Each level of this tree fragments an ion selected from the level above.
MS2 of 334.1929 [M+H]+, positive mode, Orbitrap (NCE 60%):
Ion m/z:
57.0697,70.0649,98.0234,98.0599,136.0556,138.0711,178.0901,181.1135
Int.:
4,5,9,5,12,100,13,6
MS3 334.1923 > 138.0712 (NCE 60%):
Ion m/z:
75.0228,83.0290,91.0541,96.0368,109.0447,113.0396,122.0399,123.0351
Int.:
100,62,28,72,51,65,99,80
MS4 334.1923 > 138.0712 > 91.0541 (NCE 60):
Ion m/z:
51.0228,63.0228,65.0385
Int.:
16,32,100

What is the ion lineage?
C18H25FN3O2+ -(C10H16N2O2)-> C8H9FN+ -(CH2FN)-> C7H7+
FORMULA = C18H24FN3O2
SMILES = CC(C)CN1C(=O)CC(N2CCN(c3ccc(F)cc3)CC2)C1=O
